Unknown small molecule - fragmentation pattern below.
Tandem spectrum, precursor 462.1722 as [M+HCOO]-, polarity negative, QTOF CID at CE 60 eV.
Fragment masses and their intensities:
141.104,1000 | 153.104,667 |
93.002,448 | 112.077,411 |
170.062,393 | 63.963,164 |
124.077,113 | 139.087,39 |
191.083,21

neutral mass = 417.1722
precursor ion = C22H28N3O6S-
formula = C21H27N3O4S
rdbe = 10
smiles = CCS(=O)(=O)N1CCC(NC(=O)CCNC(=O)c2ccc3ccccc3c2)CC1
